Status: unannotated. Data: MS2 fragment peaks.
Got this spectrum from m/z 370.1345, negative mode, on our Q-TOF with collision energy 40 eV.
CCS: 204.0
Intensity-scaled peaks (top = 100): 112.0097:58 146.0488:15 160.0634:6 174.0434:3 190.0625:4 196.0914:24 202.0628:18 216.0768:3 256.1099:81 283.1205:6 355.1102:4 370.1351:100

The [M-H]- assignment implies a neutral mass of 370.1345 + 1.0073 = 371.1418 Da.
Neutral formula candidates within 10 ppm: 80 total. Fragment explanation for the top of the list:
C18H21N5O2S +0.5 ppm, 100%
C13H22ClN9S +2.8 ppm, 100%
C15H19F2N5O4 +3.4 ppm, 100%
C20H22ClN3O2 +4.6 ppm, 100%
C19H22N3O3P +5.1 ppm, 100%
Both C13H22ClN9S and C18H21N5O2S rationalize the MS/MS pattern to the same extent, and the correct formula is C18H21N5O2S (+0.5 ppm, RDBE 11).
Fragment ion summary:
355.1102 C17H17N5O2S-, loss of a methyl radical (CH3)
256.1099 C14H14N3O2-, loss of C4H6N2S
216.0768 C11H10N3O2-, loss of C7H10N2S
202.0628 C10H8N3O2-, loss of C8H12N2S
196.0914 C9H14N3S-, loss of C9H6N2O2
190.0625 C9H8N3O2-, loss of C9H12N2S
112.0097 C4H4N2S-, loss of C14H16N3O2
Solution: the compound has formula C18H21N5O2S and SMILES Cc1csc(NC2CCN(C(=O)c3ccc4[nH]c(=O)n(C)c4c3)CC2)n1.
